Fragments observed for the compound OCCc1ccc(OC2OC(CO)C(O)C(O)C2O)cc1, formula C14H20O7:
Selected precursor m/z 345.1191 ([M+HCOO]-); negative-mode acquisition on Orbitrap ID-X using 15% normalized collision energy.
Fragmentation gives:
```text
44.9981: 100,
137.0610: 8,
161.0458: 5,
299.1123: 5,
345.1171: 15
```
